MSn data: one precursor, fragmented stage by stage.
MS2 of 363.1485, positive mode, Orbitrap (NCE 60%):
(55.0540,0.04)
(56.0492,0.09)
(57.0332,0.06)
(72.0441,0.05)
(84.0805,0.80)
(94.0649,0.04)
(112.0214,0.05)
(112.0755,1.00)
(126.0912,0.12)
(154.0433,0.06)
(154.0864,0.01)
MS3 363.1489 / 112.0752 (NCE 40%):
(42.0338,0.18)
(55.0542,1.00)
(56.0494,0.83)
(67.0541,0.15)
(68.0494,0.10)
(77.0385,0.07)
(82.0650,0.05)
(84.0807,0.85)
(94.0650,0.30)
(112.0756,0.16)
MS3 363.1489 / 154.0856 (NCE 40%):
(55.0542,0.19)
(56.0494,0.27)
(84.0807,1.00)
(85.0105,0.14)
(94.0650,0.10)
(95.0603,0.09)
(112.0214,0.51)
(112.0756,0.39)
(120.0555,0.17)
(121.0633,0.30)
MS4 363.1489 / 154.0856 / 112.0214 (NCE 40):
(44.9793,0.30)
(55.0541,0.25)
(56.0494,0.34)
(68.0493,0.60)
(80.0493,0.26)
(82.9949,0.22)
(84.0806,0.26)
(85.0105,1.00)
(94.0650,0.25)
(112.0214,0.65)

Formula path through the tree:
C17H23N4O3S+, minus C11H13N3O2S gives C6H10NO+
C17H23N4O3S+, minus C9H11N3OS gives C8H12NO2+
Precursor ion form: [M+H]+. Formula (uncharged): C17H22N4O3S. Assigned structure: CCc1nnc(-c2cc(NC(=O)C3CCN(C(C)=O)CC3)c(C)s2)o1. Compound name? 1-ACETYL-N-[5-(5-ETHYL-1,3,4-OXADIAZOL-2-YL)-2-METHYLTHIOPHEN-3-YL]PIPERIDINE-4-CARBOXAMIDE.
